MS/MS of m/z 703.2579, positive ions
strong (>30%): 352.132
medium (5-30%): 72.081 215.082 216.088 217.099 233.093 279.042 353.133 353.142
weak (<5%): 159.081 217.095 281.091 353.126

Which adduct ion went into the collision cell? [2M+H]+
Give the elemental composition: C16H21N3O4S
Fragment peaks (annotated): 352.132 C16H22N3O4S+, 217.099 C12H13N2O2+, 215.082 C12H11N2O2+, 72.081 C4H10N+
functional_groups: amide, sulfonamide, benzene ring, pyridine
Compound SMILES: c1cc2nc(O)cc(C(=O)N(C)C)c2cc1S(=O)(=O)N(CC)CC
Instrument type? Bruker timsTOF Pro 2
Collision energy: 60 eV
Collision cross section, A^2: 251.7
